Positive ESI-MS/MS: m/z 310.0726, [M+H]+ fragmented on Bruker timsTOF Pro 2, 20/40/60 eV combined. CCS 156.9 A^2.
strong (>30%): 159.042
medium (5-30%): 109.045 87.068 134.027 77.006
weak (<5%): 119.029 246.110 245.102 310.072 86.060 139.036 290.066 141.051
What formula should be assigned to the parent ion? C12H15F3NO3S+
Chemical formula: C12H14F3NO3S
Title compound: N-methyl-2-{[3-(trifluoromethyl)phenyl]methanesulfonyl}propanamide
Best-matching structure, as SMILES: CNC(=O)C(C)S(=O)(=O)Cc1cccc(C(F)(F)F)c1
